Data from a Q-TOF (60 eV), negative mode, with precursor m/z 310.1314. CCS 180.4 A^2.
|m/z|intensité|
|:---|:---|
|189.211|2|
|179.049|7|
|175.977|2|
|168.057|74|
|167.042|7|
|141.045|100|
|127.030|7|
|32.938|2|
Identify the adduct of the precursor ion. [M-H]-
What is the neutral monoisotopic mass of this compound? 311.1382
Neutral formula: C16H17N5O2
Main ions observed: 168.057 C10H6N3-; 141.045 C9H5N2-
Which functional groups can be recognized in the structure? nitrile; urea; benzene ring; morpholine; imidazole
Structure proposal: N#Cc1cccc(-c2c[nH]c(CNC(=O)N3CCOCC3)n2)c1
